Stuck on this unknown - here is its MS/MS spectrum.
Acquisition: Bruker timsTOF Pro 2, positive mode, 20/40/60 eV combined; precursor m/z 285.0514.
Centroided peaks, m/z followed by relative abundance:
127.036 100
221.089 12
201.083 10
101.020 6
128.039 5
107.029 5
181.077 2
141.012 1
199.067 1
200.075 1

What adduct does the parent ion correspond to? [M+H]+
MONOISOTOPIC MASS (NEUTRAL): 284.0431
Best-matching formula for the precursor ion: C12H11F2N2O2S+
Peak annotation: 127.036 C7H5F2+, 107.029 C7H4F+
How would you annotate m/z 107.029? C7H4F+
From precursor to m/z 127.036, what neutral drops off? C5H6N2O2S
MolecularFormula: C12H10F2N2O2S
Index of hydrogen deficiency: 8
Does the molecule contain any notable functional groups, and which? aniline nitrogen; sulfonamide; benzene ring; pyridine; aryl fluoride
What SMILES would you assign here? c1(CS(=O)(=O)Nc2ccccn2)ccc(F)cc1F
